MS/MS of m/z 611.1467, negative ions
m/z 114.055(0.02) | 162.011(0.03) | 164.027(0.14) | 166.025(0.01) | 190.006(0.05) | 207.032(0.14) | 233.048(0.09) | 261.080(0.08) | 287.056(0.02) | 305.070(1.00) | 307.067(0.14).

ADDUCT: [2M-H]-
NEUTRAL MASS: 306.0771
FORMULA: C15H15ClN2O3
GROUPS: carboxylic acid, amide, benzene ring, indole, aryl chloride
SMILES: C(=O)(O)C1CC(NC(=O)Cc2c[nH]c3ccc(Cl)cc23)C1
INSTRUMENT: Bruker timsTOF Pro 2
COLLISION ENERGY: 60 eV
CCS: 241.8
